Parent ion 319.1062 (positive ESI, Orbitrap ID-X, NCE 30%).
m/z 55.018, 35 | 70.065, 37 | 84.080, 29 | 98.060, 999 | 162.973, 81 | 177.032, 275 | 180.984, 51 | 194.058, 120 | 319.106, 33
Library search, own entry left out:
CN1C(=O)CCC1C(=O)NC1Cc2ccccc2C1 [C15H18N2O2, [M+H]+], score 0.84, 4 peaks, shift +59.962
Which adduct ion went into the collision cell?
[M+H]+
Formula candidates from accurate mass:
C14H14F4N2O2 (-0.7 ppm), C9H20FN2O7P (-0.9 ppm), C16H18ClF3O (-2.8 ppm), C11H24ClFN2OS2 (-4.2 ppm); 38 CHNOPSFCl formulas within 5 ppm
Chemical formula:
C14H14F4N2O2
Fragment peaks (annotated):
194.058 C8H8F4N+; 177.032 C8H5F4+; 98.060 C5H8NO+; 70.065 C4H8N+; 55.018 C3H3O+
Diagnostic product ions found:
84.080 = tetrahydropyridinium (piperidine type)
Functional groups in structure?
amide, lactam, benzene ring, trifluoromethyl, aryl fluoride
Identify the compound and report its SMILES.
O=C1CCCC(C(=O)NCc2ccc(F)cc2C(F)(F)F)N1
